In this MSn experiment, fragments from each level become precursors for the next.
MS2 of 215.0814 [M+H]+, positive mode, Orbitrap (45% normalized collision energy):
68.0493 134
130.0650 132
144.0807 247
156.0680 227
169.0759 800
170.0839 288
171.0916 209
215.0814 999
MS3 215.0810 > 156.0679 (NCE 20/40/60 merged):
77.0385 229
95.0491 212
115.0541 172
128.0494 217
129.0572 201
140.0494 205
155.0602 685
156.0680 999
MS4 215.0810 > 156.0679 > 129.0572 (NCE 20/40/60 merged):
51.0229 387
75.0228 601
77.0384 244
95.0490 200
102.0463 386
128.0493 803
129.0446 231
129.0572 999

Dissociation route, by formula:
C12H11N2O2+ -(C2H3O2)-> C10H8N2+ -(CHN)-> C9H7N+
FORMULA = C12H10N2O2
SMILES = Cc1ccc(-c2ccc(C(=O)O)cc2)nn1
NAME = 4-(6-METHYLPYRIDAZIN-3-YL)BENZOIC ACID
